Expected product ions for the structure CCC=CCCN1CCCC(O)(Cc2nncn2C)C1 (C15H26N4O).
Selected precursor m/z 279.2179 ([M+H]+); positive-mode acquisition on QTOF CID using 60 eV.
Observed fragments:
**tall [> 30 %]** 96.0814 [C6H10N+] 98.0716 [C4H8N3+] 112.0762 [C6H10NO+]
**medium [5–30 %]** 77.0387 [C6H5+] 79.0550 [C6H7+] 80.0497 [C5H6N+] 81.0575 [C5H7N+] 82.0653 [C5H8N+] 94.0659 [C6H8N+] 100.0760 [C5H10NO+] 108.0815 [C7H10N+] 109.0888 [C7H11N+] 110.0971 [C7H12N+] 120.0812 [C8H10N+] 122.0969 [C8H12N+] 134.0712 [C7H8N3+]
